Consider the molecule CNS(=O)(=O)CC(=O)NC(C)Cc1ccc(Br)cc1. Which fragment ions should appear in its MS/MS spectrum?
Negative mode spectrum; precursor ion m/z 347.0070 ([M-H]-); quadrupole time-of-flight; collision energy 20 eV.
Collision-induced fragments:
108.0123 100 C2H6NO2S-
347.0072 19 C12H16BrN2O3S-
92.9884 7 CH3NO2S-
78.9850 6 CH3O2S-
151.0182 4 C3H7N2O3S-
